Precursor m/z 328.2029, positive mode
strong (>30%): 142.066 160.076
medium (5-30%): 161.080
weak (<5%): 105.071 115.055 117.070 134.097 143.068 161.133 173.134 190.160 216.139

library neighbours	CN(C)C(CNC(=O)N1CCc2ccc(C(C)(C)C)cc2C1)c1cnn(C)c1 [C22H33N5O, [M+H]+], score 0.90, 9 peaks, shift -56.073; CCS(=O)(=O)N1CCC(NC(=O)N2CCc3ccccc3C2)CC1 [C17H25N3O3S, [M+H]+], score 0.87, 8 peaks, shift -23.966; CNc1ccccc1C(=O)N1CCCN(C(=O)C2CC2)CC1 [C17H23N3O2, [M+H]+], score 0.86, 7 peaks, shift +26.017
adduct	[M+H]+
formula	C19H25N3O2
precursor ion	C19H26N3O2+
smiles	Cc1noc(C)c1NC(=O)N1CCc2ccc(C(C)(C)C)cc2C1
instrument	Bruker timsTOF Pro 2
collision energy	40 eV
ccs	190.2
